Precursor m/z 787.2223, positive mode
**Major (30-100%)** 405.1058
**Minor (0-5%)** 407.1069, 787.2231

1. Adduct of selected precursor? [2M+Na]+
2. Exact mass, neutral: 382.1163
3. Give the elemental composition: C18H20F2N2O3S
4. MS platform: Bruker timsTOF Pro 2
5. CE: 20 eV
6. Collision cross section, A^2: 265.5
